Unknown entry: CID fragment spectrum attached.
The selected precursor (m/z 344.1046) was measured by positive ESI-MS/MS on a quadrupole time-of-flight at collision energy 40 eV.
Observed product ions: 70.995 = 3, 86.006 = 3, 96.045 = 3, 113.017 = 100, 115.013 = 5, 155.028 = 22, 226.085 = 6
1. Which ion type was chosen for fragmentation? [M+H]+
2. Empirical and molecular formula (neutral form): C15H16F3N3OS
3. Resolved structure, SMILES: CC(=O)Nc1nc(CNc2ccccc2CCC(F)(F)F)cs1
